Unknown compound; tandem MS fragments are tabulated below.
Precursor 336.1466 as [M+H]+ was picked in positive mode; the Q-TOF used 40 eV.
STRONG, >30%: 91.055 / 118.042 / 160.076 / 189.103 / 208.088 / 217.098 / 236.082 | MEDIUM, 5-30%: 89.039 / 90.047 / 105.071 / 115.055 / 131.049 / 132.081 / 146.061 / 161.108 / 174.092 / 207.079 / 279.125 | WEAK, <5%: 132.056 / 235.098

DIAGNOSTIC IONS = 91.055 = benzyl/tropylium
FORMULA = C18H17N5O2
GROUPS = amide, lactam, nitrile, benzene ring, pyridine, piperazine
SMILES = O=C1CN(C(=O)c2ccc(CNc3ncccc3C#N)cc2)CCN1
NAME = 2-({[4-(3-oxopiperazine-1-carbonyl)phenyl]methyl}amino)pyridine-3-carbonitrile
